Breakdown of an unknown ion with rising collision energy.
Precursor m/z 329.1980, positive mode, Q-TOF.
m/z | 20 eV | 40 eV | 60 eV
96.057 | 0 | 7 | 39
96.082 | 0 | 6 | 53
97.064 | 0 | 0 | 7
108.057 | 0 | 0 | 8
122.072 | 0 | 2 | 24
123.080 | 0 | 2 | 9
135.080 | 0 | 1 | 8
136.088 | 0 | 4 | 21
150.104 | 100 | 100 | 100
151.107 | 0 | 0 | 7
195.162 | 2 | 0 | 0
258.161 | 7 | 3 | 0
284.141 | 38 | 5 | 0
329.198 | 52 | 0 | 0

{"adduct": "[M+H]+", "formula": "C18H24N4O2", "smiles": "CCNC(=O)c1cccc(C)c1OCc1nnc2n1CCCCC2"}
